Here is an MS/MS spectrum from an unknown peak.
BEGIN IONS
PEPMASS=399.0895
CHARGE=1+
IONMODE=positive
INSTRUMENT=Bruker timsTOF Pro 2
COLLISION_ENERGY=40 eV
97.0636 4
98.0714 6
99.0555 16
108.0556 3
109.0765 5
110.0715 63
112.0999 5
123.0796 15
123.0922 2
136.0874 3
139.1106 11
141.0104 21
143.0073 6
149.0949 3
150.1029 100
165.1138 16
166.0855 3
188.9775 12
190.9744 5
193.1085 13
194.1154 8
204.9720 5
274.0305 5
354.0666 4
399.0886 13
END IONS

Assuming [M+H]+, what neutral mass results? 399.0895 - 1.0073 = 398.0822 Da.
Of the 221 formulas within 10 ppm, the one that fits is C16H19ClN4O4S (+1.7 ppm, RDBE 9).
Main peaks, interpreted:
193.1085 C9H13N4O+, loss of C7H7ClO3S
188.9775 C7H6ClO2S+, loss of C9H14N4O2
165.1138 C8H13N4+, loss of C8H7ClO4S
150.1029 C8H12N3+, loss of C8H8ClNO4S
141.0104 C7H6ClO+, loss of C9H14N4O3S
110.0715 C5H8N3+, loss of C11H12ClNO4S
98.0714 C4H8N3+, loss of C12H12ClNO4S
Observed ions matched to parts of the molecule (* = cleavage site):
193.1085 *NC1CCCN(c2ccnn2C)C1=O
141.0104 *c1cc(OC)ccc1Cl
110.0715 *CN(*)c1ccnn1C
98.0714 *N(*)c1ccnn1C
What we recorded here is 2-chloro-5-methoxy-N-[1-(1-methyl-1H-pyrazol-5-yl)-2-oxopiperidin-3-yl]benzene-1-sulfonamide, with formula C16H19ClN4O4S and SMILES COc1ccc(Cl)c(S(=O)(=O)NC2CCCN(c3ccnn3C)C2=O)c1.
